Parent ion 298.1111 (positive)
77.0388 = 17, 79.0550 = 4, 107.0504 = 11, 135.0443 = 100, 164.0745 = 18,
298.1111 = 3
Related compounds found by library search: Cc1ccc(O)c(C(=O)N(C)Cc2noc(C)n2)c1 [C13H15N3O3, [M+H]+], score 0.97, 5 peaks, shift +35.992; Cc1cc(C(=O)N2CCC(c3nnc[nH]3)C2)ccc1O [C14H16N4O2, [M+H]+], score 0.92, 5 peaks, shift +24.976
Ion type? [M+H]+
Calculate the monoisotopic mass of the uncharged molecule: 297.1035
Proposed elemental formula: C14H19NO4S
For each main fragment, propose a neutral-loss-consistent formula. 164.0745 C6H14NO2S+; 135.0443 C8H7O2+; 107.0504 C7H7O+; 79.0550 C6H7+; 77.0388 C6H5+
Compound: 4-(2-hydroxy-5-methylbenzoyl)-7-methyl-1lambda6,4-thiazepane-1,1-dione
Any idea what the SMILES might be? Cc1ccc(O)c(C(=O)N2CCC(C)S(=O)(=O)CC2)c1
MS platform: Bruker timsTOF Pro 2
CE: 20/40/60 eV combined
CCS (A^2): 236.4
